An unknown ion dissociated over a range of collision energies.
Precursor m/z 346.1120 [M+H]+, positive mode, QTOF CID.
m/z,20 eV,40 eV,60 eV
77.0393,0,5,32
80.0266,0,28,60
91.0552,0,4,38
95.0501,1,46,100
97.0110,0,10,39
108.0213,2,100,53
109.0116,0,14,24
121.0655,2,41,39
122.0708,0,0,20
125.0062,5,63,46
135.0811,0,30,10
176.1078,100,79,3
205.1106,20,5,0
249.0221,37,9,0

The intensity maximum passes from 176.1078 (C11H14NO+) at low energy to 95.0501 (C6H7O+) at high energy.
- What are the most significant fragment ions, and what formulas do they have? 249.0221 C12H9O4S+; 205.1106 C12H15NO2+; 176.1078 C11H14NO+; 125.0062 C6H5OS+; 109.0116 C6H5S+; 108.0213 C6H4O2+; 97.0110 C5H5S+; 95.0501 C6H7O+
- What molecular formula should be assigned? C18H19NO4S
- Best-matching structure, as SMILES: O=C(NC12CCCC1C2)c1ccc(CS(=O)(=O)c2ccccc2)o1
